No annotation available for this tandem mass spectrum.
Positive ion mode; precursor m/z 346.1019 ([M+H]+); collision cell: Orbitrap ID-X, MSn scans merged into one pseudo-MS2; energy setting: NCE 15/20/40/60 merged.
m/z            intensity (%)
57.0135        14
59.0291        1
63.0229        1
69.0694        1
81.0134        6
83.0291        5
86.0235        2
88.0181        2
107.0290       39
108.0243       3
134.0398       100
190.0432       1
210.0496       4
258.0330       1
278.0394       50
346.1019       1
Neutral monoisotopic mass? 345.0947. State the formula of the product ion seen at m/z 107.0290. C7H4F+. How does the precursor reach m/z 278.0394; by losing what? C5H8. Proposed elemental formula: C17H16FN3O2S. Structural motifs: nitrile; thioether; benzene ring; pyrimidine; aryl fluoride. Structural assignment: c1(SCc2cc(C#N)ccc2F)nc(O)cc(=O)n1C1CCCC1.
